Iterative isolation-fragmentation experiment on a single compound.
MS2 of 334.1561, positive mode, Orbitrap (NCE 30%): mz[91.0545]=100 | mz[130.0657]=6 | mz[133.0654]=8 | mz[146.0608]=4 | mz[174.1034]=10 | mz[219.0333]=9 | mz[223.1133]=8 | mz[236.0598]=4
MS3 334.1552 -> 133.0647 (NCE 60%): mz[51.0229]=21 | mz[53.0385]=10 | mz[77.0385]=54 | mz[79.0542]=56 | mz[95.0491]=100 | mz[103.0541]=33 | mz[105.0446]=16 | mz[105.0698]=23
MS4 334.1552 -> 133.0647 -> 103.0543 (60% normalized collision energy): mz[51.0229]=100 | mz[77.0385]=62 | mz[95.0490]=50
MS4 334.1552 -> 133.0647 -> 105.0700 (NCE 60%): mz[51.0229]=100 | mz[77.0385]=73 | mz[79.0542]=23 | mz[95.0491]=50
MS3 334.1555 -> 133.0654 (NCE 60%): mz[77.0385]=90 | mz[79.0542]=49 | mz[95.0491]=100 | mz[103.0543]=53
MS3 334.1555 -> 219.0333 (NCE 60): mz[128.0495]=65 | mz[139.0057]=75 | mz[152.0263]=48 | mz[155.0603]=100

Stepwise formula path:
C20H20N3O2+ -(C11H11N3O)-> C9H9O+ -(CH2O)-> C8H7+
C20H20N3O2+ -(C11H11N3O)-> C9H9O+ -(CO)-> C8H9+
Q: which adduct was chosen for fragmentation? [M+H]+. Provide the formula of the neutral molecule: C20H19N3O2. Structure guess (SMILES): O=C(Nc1cnn(Cc2ccccc2)c1)C1CCOc2ccccc21.
